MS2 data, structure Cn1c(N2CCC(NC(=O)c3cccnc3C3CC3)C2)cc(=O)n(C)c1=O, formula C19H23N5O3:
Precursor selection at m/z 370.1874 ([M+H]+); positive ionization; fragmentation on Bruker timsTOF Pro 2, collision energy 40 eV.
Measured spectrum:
strong (>30%): 118.0656 146.0605
medium (5-30%): 82.0296 91.0550 94.0658 117.0577 151.0872 163.0873 168.0773 208.1085 232.1449
weak (<5%): 145.0771 156.0768 187.0874 215.1186
